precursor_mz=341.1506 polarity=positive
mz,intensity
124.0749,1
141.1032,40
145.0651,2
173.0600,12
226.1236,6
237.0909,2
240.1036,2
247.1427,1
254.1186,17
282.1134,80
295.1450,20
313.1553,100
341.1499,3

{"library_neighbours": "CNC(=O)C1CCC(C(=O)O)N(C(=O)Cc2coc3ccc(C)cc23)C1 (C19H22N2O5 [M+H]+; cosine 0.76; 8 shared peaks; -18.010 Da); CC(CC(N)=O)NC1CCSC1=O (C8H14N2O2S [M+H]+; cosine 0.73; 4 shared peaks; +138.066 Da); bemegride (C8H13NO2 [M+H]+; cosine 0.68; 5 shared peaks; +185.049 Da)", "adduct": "[M+H-H2O]+", "formula": "C19H22N2O5", "smiles": "CNC(=O)C1CCC(C(=O)O)N(C(=O)Cc2coc3cc(C)ccc23)C1", "instrument": "Bruker timsTOF Pro 2", "collision_energy": "20 eV", "ccs": "179.3"}
